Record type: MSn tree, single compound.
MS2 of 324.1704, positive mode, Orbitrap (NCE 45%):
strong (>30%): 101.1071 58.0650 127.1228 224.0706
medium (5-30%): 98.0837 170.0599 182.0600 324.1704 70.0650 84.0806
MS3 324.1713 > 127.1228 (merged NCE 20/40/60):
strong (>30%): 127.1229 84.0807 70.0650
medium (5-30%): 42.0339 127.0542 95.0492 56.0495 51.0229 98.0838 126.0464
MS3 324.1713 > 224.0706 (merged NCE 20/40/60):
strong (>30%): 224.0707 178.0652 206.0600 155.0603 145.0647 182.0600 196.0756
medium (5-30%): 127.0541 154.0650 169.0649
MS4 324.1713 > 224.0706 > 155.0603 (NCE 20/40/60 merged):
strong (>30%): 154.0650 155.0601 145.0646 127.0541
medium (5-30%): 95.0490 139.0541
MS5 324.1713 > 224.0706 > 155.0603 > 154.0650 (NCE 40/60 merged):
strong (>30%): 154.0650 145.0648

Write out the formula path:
C19H22N3O2+ -(C12H7NO2)-> C7H15N2+
C19H22N3O2+ -(C5H12N2)-> C14H10NO2+
What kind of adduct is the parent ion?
[M+H]+
Which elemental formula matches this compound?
C19H21N3O2
Enter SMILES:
CN1CCN(C2CC(=O)N(c3cccc4ccccc34)C2=O)CC1
